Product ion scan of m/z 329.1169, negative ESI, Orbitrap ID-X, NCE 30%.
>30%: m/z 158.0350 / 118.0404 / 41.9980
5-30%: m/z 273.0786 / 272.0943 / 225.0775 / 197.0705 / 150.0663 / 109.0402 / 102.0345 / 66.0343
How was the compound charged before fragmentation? [M-H]-. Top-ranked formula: C15H15FN6O2. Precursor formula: C15H14FN6O2-. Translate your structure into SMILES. Cc1noc(C2CC(F)CN2C(=O)Cn2nnc3ccccc32)n1.
